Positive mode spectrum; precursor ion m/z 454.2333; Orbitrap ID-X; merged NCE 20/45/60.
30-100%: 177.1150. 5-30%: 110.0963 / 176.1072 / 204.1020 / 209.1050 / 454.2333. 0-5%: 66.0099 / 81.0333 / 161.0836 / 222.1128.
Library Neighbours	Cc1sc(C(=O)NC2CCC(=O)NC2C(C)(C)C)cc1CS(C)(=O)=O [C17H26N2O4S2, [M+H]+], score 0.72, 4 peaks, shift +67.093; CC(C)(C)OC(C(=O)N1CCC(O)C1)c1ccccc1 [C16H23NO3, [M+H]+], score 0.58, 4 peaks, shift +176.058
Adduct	[M+H]+
Candidate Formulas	C25H31N3O5 (-0.8 ppm), C15H35ClF3N7OS (-0.9 ppm), C21H35F3NO4P (+1.0 ppm), C18H31N9O3S (-2.3 ppm); 64 CHNOPSFCl formulas within 5 ppm
Formula	C25H31N3O5
Fragments	177.1150 C11H15NO+, 176.1072 C11H14NO+
Class	Azoles
Name	Cenerimod
Smiles	CCc1cc(-c2noc(-c3cc(OC)nc(C4CCCC4)c3)n2)cc(C)c1OCC(O)CO
